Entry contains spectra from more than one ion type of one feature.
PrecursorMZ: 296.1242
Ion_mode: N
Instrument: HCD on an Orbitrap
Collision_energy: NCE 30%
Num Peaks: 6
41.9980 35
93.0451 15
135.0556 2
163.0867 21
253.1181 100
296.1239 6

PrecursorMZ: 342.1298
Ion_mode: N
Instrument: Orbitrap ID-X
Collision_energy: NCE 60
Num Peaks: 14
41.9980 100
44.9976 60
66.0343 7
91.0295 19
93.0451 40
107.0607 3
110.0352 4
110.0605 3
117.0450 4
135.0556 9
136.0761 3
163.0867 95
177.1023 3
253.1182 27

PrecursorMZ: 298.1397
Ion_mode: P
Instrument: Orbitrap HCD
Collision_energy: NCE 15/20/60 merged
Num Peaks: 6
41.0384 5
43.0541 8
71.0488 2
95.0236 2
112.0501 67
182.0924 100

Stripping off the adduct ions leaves 297.1315 from 296.1242 as [M-H]-, 297.1316 from 342.1298 as [M+HCOO]-, 297.1324 from 298.1397 as [M+H]+.
{"formula": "C13H19N3O5", "fragments": "from the [M-H]- precursor, 253.1181 C12H17N2O4-; 93.0451 C5H5N2-; 41.9980 CNO-", "smiles": "CC(C)C(=O)Nc1ccn(C2CC(O)C(CO)O2)c(=O)n1"}
